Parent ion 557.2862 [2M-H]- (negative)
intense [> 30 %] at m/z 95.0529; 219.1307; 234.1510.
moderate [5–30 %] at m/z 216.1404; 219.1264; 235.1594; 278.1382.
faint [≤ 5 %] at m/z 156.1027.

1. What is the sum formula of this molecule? C15H21NO4
2. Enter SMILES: Cc1cc(C(=O)N2CCCCC2CCC(=O)O)c(C)o1
3. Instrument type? Bruker timsTOF Pro 2
4. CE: 60 eV
5. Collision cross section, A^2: 232.0
